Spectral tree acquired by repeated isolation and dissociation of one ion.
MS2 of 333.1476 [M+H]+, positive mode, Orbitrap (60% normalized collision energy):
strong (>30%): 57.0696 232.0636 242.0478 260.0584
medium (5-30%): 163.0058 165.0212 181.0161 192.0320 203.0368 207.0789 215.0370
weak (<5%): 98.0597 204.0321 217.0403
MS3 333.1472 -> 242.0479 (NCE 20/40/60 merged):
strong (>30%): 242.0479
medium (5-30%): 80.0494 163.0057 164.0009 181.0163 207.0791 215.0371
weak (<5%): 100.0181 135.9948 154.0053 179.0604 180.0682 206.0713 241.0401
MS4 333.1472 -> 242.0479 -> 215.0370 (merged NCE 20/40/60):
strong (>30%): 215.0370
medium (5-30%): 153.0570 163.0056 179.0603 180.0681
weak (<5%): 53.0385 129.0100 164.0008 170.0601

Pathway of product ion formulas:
C17H22ClN4O+ -(C4H13NO)-> C13H9ClN3+ -(CHN)-> C12H8ClN2+
{"formula": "C17H21ClN4O", "smiles": "CC(C)(C)NC(=O)C1CCN(c2cnc3cc(Cl)ccc3n2)C1"}
